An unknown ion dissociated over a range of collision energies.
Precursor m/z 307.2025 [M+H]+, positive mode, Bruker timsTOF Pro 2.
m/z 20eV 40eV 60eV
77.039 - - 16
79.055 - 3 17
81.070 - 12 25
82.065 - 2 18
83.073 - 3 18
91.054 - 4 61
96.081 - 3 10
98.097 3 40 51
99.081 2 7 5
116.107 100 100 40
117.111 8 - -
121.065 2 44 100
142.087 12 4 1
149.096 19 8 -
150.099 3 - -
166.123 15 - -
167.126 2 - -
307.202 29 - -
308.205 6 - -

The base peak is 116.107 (C6H14NO+) when the collision energy is low and 121.065 (C8H9O+) when it is high.
1. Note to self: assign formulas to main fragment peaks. 166.123 C10H16NO+, 149.096 C10H13O+, 142.087 C7H12NO2+, 121.065 C8H9O+, 116.107 C6H14NO+, 98.097 C6H12N+, 96.081 C6H10N+, 91.054 C7H7+
2. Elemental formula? C17H26N2O3
3. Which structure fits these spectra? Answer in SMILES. COc1cccc(CC(C)NC(=O)N2CCC(C)C2CO)c1
